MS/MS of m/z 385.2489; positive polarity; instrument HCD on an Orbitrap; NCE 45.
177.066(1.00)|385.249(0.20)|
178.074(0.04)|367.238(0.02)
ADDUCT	[M+H]+
NEUTRAL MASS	384.2413
FORMULA	C23H32N2O3
FRAGMENTS	178.074 C9H10N2O2+; 177.066 C9H9N2O2+
CLASS	Isoindoles and derivatives / Isoindoles
GROUPS	phenol; alcohol; benzene ring
SMILES	CC1CCC2C(C)(C)C(O)CCC2(C)C12Cc1c(O)cc3c(c1O2)C(N)=NC3
